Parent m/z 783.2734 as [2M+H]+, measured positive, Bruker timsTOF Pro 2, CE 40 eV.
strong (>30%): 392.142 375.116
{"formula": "C22H18FN3O3"}
